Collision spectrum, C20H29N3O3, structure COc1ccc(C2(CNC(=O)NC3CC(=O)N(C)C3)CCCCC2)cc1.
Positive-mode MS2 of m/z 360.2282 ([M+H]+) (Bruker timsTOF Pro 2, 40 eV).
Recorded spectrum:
73.077	2% C3H9N2+
95.086	10% C7H11+
98.061	99% C5H8NO+
112.113	12% C7H14N+
115.087	19% C5H11N2O+
121.065	100% C8H9O+
135.044	2%
155.118	7% C8H15N2O+
